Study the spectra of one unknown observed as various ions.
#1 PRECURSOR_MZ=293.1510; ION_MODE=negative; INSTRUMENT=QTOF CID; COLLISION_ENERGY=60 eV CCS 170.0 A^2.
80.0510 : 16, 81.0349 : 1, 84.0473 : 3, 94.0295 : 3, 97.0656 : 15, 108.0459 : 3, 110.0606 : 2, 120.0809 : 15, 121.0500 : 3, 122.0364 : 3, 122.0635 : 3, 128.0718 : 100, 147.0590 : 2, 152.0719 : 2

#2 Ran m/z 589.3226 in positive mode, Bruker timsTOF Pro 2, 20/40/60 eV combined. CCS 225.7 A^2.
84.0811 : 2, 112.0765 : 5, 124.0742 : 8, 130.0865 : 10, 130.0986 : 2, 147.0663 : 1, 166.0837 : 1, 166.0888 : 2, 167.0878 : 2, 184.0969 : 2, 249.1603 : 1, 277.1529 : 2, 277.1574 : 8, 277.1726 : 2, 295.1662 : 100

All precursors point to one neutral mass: 294.1583 from 293.1510 as [M-H]-; 294.1577 from 589.3226 as [2M+H]+.
Formula: C15H22N2O4
Fragments: from the [2M+H]+ precursor, 295.1662 C15H23N2O4+, 130.0865 C6H12NO2+, 124.0742 C7H10NO+, 112.0765 C6H10NO+
Smiles: Cc1noc(C)c1C(C)CC(=O)N1CCCC(C(=O)O)C1
